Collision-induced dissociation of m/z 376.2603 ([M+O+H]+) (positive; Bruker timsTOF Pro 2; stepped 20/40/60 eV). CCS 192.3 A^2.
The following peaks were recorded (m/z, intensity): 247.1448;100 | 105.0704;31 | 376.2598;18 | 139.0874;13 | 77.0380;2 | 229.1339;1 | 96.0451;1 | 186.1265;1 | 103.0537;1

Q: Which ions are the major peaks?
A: 247.1448 C14H19N2O2+, 139.0874 C7H11N2O+, 105.0704 C8H9+
Q: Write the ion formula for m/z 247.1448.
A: C14H19N2O2+
Q: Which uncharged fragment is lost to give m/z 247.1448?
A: C7H15NO
Q: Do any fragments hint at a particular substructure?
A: 77.0380 = phenyl
Q: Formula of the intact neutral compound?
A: C21H33N3O2
Q: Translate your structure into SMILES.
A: CCC1(CO)CCCN1C(=O)NCC1CCN(CCc2ccccc2)C1
